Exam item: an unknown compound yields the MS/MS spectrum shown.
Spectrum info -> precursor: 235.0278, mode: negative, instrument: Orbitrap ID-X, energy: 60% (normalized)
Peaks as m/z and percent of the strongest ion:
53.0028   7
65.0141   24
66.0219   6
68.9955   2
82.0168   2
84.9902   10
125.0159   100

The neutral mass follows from [M-H]- as 235.0278 + 1.0073 = 236.0351 Da.
5 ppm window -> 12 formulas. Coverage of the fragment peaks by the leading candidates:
C10H9N2O3P 0.0 ppm, 92%
C11H9ClN2O2 -0.8 ppm, 92%
C9H5FN4O3 +2.2 ppm, 92%
C6H6F2N4O4 -2.7 ppm, 92%
C7H10FN2O4P -4.9 ppm, 92%
C11H9ClN2O2 and C10H9N2O3P tie on the fragments. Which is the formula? C11H9ClN2O2 (-0.8 ppm, RDBE 8).
Breaking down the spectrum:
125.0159 C7H6Cl-, loss of C4H2N2O2
66.0219 C3H2N2-, loss of C8H6ClO2
65.0141 C3HN2-, loss of C8H7ClO2
Portions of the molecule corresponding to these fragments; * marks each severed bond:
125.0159 *Cc1ccc(Cl)cc1
66.0219 *c1cnn(*)c1
65.0141 *c1cnn(*)c1
Correct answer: c1nn(Cc2ccc(Cl)cc2)cc1C(=O)O with formula C11H9ClN2O2
